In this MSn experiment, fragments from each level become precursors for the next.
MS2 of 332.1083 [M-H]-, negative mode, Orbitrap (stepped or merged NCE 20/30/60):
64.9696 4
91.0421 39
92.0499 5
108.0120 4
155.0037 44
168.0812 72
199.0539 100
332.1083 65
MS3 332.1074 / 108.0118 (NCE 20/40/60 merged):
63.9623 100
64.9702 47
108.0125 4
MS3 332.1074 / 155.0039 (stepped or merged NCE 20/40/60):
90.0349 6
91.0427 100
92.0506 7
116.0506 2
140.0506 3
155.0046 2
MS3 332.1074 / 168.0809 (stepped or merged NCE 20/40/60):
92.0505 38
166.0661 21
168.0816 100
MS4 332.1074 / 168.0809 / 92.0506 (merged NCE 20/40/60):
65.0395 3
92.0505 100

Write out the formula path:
C16H18N3O3S-, minus C14H12N2O gives C2H6NO2S-
C16H18N3O3S-, minus C10H13N2O gives C6H5NO2S-
Formula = C16H19N3O3S
Smiles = CN(C)S(=O)(=O)N(CC(=O)Nc1ccccc1)c1ccccc1
